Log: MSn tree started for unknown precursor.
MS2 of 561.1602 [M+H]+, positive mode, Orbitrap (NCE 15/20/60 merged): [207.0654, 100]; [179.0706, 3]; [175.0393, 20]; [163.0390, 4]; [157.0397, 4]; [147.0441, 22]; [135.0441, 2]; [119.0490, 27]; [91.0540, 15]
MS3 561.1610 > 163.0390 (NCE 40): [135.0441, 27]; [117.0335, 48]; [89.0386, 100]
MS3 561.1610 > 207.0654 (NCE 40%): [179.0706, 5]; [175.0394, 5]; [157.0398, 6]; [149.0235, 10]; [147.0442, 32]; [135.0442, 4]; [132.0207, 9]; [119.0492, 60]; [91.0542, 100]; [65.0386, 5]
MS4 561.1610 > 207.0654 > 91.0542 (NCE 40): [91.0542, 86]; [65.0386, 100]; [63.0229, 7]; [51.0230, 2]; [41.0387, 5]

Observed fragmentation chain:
C27H29O13+ -(C18H22O10)-> C9H7O3+
C27H29O13+ -(C16H18O9)-> C11H11O4+ -(C4H4O4)-> C7H7+
Best-fit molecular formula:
C27H28O13
Any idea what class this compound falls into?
Alcohols and polyols
Name:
5-O-caffeoyl-4-O-sinapoylquinic acid
Structure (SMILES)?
COc1cc(C=CC(=O)OC2C(O)CC(O)(C(=O)O)CC2OC(=O)C=Cc2ccc(O)c(O)c2)cc(OC)c1O
